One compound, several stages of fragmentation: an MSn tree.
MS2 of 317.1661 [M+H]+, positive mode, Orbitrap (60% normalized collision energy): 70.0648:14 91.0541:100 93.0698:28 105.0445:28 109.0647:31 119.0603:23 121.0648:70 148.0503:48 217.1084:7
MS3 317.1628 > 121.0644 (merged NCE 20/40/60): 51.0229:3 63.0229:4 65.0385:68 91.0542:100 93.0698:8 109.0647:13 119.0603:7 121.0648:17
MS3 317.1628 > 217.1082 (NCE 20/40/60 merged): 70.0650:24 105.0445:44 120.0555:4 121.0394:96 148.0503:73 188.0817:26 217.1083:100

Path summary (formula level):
C18H22FN2O2+ -(C10H13FN2O)-> C8H9O+
Q: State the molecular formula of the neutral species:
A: C18H21FN2O2
Q: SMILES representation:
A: COc1ccccc1CN1CCC(COc2ccc(F)cn2)C1
